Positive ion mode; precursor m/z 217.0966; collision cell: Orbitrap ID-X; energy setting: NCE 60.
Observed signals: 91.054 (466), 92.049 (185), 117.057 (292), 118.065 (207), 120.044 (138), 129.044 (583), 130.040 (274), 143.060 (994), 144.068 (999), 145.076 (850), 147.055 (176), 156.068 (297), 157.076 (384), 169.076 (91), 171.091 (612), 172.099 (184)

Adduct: [M+H]+
Formula: C12H12N2O2
Smiles: CC(Cc1cnc2ccccc2n1)C(=O)O
